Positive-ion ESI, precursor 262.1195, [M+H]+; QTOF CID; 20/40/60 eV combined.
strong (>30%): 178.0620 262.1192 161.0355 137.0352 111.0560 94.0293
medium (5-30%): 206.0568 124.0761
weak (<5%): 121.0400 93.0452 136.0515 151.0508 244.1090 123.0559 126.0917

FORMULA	C13H15N3O3
SMILES	CCC(C)c1cc(C(=O)Nc2ncccc2O)on1
